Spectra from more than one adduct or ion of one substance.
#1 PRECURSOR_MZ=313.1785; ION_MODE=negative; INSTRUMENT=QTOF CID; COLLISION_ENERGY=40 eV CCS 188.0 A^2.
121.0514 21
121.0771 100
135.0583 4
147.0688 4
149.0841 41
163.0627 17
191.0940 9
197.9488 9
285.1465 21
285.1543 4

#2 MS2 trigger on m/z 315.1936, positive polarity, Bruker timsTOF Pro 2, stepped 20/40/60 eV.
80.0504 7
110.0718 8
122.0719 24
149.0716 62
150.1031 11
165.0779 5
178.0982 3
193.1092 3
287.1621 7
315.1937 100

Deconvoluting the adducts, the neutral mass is 314.1858 from 313.1785 as [M-H]-, 314.1863 from 315.1936 as [M+H]+.
FORMULA: C16H22N6O
FRAGMENTS: from the [M-H]- precursor, 285.1465 C14H17N6O-; 163.0627 C7H7N4O-; 149.0841 C7H9N4-; 121.0771 C7H9N2-; 121.0514 C5H5N4-
NAME: N-[(5-cyclobutyl-4-methyl-4H-1,2,4-triazol-3-yl)methyl]-3-cyclopropyl-1-methyl-1H-pyrazole-5-carboxamide
SMILES: Cn1nc(C2CC2)cc1C(=O)NCc1nnc(C2CCC2)n1C
